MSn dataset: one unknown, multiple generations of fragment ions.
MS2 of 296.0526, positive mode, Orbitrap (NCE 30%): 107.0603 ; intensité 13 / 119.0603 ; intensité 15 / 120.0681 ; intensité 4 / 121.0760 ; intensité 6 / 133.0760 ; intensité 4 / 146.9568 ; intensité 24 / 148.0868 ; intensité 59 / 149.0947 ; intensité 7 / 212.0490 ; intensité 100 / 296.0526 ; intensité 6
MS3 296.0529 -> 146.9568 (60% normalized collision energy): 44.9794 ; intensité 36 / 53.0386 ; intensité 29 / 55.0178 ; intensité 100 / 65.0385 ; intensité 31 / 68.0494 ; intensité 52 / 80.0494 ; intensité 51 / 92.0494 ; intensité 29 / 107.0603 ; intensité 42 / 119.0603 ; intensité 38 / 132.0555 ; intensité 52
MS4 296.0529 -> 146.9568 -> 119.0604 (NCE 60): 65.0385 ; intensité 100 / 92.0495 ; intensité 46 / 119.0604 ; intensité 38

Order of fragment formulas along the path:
C12H14N3O2S2+ -(C8H11N3)-> C4H3O2S2+
{"adduct": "[M+H]+", "formula": "C12H13N3O2S2", "smiles": "O=S(=O)(c1cccs1)N1CCC(c2cnccn2)C1"}
